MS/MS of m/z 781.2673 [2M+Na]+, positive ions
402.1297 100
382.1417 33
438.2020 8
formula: C18H25N3O2S2
instrument: Bruker timsTOF Pro 2
collision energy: 20 eV
ccs: 271.2
